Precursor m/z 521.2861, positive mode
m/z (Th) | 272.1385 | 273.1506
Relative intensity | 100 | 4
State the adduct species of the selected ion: [2M+Na]+. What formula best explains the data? C13H19N3O2. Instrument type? Bruker timsTOF Pro 2. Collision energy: 20 eV. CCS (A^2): 224.4.
